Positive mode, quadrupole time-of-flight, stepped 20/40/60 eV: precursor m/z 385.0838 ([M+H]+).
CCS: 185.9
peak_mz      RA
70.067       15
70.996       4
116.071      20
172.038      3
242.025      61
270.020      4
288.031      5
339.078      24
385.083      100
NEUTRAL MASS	384.0755
FORMULA	C17H15F3N2O3S
PRECURSOR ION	C17H16F3N2O3S+
GROUPS	carboxylic acid; amide; benzene ring; pyrrolidine; thiazole; trifluoromethyl
SMILES	O=C(O)C1CCCN1C(=O)Cc1csc(-c2cccc(C(F)(F)F)c2)n1
